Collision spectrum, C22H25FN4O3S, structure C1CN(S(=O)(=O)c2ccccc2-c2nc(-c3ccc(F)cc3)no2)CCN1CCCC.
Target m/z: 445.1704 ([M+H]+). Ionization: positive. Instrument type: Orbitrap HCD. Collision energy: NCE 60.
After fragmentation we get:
70.065:11 86.097:13 97.076:12 99.092:100 100.112:19 135.036:16 139.123:10 210.023:11
